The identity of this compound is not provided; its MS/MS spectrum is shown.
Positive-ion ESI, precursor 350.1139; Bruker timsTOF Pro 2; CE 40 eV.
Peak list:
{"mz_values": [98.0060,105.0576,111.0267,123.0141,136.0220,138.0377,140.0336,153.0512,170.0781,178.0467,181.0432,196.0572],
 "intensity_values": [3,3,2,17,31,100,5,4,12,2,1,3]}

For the [M+H]+ case the neutral comes to 350.1139 - 1.0073 = 349.1066 Da.
Even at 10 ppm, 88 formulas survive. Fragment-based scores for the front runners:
C12H15N9O2S -0.9 ppm, 100%
C14H18F3N3O2S -1.6 ppm, 100%
C17H17F2N3OS +1.7 ppm, 100%
C11H19N5O6S +2.9 ppm, 100%
C14H15F4N3O3 +4.8 ppm, 100%
Fragments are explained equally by C17H17F2N3OS and C12H15N9O2S; identified formula C17H17F2N3OS (+1.7 ppm, RDBE 10).
Sub-formulas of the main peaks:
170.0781 C9H10F2N+, loss of C8H8N2OS
153.0512 C9H7F2+, loss of C8H11N3OS
138.0377 C7H8NS+, loss of C10H10F2N2O
136.0220 C7H6NS+, loss of C10H12F2N2O
123.0141 C6H5NS+, loss of C11H13F2N2O
Confirmed: O=C(NC(c1nccs1)C1CC1)N1CCc2c(F)ccc(F)c2C1 (C17H17F2N3OS).
